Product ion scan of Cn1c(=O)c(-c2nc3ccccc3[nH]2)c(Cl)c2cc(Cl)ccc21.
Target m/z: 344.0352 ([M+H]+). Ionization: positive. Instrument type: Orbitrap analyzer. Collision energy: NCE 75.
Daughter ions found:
+++ (above 30% of base peak): 294.0431, 301.0170 | ++ (5-30%): 65.0384, 92.0493, 122.0358, 176.0136, 266.0480, 280.0639, 344.0350 | + (below 5%): 231.0791, 244.0871, 245.0948, 252.9931, 273.0897, 277.0404, 293.0353, 308.0588
